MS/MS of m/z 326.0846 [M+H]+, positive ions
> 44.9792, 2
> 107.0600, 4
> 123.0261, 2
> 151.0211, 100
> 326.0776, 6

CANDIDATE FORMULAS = C18H15NO3S (+0.2 ppm), C8H13F2N7O3S (+1.4 ppm), C7H15ClF3N5O4 (+2.6 ppm), C9H15F4NO7 (-3.5 ppm), C11H18ClFN3O3P (+4.6 ppm); 36 CHNOPSFCl formulas within 5 ppm
FORMULA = C18H15NO3S
SMILES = CSc1ccccc1C(=O)OCc1cc(-c2ccccc2)on1
INSTRUMENT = Orbitrap ID-X
COLLISION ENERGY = NCE 30%
